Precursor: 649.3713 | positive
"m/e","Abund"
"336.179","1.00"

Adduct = [2M+Na]+
Neutral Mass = 313.1903
Formula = C17H23N5O
Instrument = Bruker timsTOF Pro 2
Collision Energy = 20 eV
Ccs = 263.3
